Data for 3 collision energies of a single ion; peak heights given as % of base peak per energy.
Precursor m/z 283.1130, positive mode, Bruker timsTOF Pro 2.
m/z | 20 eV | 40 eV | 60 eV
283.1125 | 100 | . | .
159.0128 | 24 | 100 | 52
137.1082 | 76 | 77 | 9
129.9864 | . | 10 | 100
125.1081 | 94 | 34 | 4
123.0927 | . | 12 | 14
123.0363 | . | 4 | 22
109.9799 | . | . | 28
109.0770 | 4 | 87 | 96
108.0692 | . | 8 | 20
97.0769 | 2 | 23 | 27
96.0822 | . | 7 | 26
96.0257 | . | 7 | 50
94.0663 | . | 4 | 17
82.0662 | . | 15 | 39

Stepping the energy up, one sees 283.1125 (C13H17ClFN4+) lose its lead to 129.9864 (C5H2ClFN+).
{"adduct": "[M+H]+", "fragments": "159.0128 C6H5ClFN2+; 137.1082 C8H13N2+; 129.9864 C5H2ClFN+; 125.1081 C7H13N2+; 123.0927 C7H11N2+; 109.9799 C5HClN+; 109.0770 C6H9N2+; 108.0692 C6H8N2+", "formula": "C13H16ClFN4", "name": "3-chloro-N-[(1-ethyl-3,5-dimethyl-1H-pyrazol-4-yl)methyl]-5-fluoropyridin-2-amine", "smiles": "CCn1nc(C)c(CNc2ncc(F)cc2Cl)c1C"}
